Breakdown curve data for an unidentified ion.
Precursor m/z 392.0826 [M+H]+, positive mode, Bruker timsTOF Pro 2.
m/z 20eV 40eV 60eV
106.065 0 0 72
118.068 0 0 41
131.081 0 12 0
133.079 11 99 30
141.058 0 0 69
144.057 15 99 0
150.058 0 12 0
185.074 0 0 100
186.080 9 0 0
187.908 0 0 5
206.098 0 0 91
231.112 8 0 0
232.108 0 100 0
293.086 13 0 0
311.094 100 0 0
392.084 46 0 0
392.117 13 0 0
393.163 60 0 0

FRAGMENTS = 311.094 C18H16ClN2O+; 293.086 C18H14ClN2+; 106.065 C7H8N+
FORMULA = C18H18ClN3O3S
SMILES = NS(=O)(=O)N1CCc2ccc(NC(=O)C3CC3c3cccc(Cl)c3)cc21
NAME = rac-(1R,2R)-2-(3-chlorophenyl)-N-(1-sulfamoyl-2,3-dihydro-1H-indol-6-yl)cyclopropane-1-carboxamide
